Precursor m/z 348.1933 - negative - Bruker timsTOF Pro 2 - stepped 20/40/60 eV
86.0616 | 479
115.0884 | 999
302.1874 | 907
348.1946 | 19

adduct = [M+HCOO]-
neutral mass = 303.1947
formula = C17H25N3O2
fragments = 302.1874 C17H24N3O2-, 115.0884 C5H11N2O-, 86.0616 C4H8NO-
smiles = CC(C)(CNC(=O)NCC1(C)Cc2ccccc2C1)C(N)=O
